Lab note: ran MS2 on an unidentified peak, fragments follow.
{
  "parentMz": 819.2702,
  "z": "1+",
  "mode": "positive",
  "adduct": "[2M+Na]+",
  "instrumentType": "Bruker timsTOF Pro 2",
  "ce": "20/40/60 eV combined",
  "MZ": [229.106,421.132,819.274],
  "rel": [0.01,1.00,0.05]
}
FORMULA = C20H22N4O3S
SMILES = COC1CC(c2nc(C3CC3)n[nH]2)N(S(=O)(=O)c2cccc3ccccc23)C1
